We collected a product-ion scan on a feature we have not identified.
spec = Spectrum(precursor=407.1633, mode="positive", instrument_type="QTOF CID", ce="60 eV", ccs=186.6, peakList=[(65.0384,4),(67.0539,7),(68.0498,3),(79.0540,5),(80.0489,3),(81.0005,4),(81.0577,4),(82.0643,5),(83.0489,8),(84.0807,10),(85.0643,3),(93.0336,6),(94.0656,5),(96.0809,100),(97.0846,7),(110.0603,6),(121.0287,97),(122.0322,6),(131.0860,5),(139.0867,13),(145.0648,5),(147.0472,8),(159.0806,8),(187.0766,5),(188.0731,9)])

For [M+H]+ the neutral molecule weighs 407.1633 - 1.0073 = 406.1560.
155 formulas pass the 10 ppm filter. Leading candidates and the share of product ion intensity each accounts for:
C20H26N2O5S -0.5 ppm, 98%
C14H27N6O4PS +2.0 ppm, 98%
C17H24F2N2O7 +2.1 ppm, 98%
Explained-intensity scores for C20H26N2O5S and C17H24F2N2O7 are indistinguishable; the molecular formula is C20H26N2O5S (-0.5 ppm, RDBE 9).
My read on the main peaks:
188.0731 C8H14NO2S+, loss of C12H13NO3
159.0806 C11H11O+, loss of C9H16N2O4S
147.0472 C6H11O2S+, loss of C14H16N2O3
139.0867 C7H11N2O+, loss of C13H16O4S
121.0287 C7H5O2+, loss of C13H22N2O3S
96.0809 C6H10N+, loss of C14H17NO5S
84.0807 C5H10N+, loss of C15H17NO5S; tetrahydropyridinium (piperidine type)
83.0489 C5H7O+, loss of C15H20N2O4S
67.0539 C5H7+, loss of C15H20N2O5S
Possible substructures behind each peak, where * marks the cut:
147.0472 *CC1(CS(C)(=O)=O)CC1
121.0287 *Oc1ccccc1C(*)=O
83.0489 *C(=O)CC1(*)CC1
67.0539 *CC1(C*)CC1
Answer: C20H26N2O5S, CS(=O)(=O)CC1(CC(=O)N2CCC3(CC2)CNC(=O)c2ccccc2O3)CC1
